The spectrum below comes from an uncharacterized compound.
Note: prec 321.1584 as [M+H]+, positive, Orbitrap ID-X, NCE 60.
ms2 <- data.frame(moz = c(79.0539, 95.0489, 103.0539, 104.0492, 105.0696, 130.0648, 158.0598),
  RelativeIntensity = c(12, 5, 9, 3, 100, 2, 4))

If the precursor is [M+H]+, then M = 321.1584 - 1.0073 = 320.1511 Da.
We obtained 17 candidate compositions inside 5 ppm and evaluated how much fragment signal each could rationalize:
C13H17FN8O +0.6 ppm, 100%
C15H21ClN6 -1.6 ppm, 96%
C20H20N2O2 -4.2 ppm, 100%
C11H22FN6O2P -4.6 ppm, 100%
Tie-break: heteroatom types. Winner C20H20N2O2 (-4.2 ppm, RDBE 12); runner-up C13H17FN8O needs more element kinds.
Candidate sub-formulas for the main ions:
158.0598 C10H8NO+, loss of C10H13NO
105.0696 C8H9+, loss of C12H12N2O2
103.0539 C8H7+, loss of C12H14N2O2
79.0539 C6H7+, loss of C14H14N2O2
Substructures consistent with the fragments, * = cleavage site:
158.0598 *Cc1conc1-c1ccccc1
105.0696 *Cc1ccccc1C
103.0539 *Cc1ccccc1C
79.0539 *c1ccccc1
Result: N-[(2-METHYLPHENYL)METHYL]-3-(3-PHENYL-1,2-OXAZOL-4-YL)PROPANAMIDE | C20H20N2O2 | Cc1ccccc1CNC(=O)CCc1conc1-c1ccccc1
